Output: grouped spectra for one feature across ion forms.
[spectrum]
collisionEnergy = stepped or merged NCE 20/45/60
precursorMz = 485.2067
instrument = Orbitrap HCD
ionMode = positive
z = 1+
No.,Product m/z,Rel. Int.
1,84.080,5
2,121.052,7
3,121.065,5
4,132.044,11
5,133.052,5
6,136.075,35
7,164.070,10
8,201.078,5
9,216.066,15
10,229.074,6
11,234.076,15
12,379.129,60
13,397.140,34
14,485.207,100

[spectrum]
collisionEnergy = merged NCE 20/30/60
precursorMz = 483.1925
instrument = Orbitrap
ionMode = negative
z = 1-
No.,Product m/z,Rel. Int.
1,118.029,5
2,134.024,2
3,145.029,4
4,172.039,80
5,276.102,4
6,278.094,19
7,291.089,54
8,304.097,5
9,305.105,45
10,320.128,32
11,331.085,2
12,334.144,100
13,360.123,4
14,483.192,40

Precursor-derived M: 484.1994 from 485.2067 as [M+H]+; 484.1998 from 483.1925 as [M-H]-.
Candidate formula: C29H28N2O5. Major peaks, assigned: from the [M-H]- precursor, 334.144 C21H20NO3-; 320.128 C20H18NO3-; 305.105 C19H15NO3-; 304.097 C19H14NO3-; 291.089 C18H13NO3-. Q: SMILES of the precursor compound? CCOc1ccc2c(c1)c(=O)c(C(=O)c1ccc(CC)cc1)cn2CC(=O)Nc1ccccc1OC.
